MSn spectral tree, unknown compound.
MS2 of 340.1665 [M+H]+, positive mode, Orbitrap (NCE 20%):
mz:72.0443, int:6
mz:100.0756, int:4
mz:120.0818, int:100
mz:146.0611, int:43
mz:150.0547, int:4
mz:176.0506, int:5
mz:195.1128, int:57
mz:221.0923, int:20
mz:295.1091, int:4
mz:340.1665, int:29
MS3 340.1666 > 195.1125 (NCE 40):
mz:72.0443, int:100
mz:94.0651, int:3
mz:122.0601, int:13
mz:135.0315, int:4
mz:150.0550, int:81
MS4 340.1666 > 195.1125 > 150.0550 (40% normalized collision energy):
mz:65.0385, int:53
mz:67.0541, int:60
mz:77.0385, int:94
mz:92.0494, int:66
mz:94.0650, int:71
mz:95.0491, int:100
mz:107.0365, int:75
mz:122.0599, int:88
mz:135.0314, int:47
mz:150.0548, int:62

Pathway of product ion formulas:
C16H23FN3O4+ -(C6H8FNO2)-> C10H15N2O2+ -(C2H7N)-> C8H8NO2+
1. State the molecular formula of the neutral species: C16H22FN3O4
2. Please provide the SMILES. COc1cc(C(=O)N(C)C)ccc1NC(=O)N1CCC(F)(CO)C1
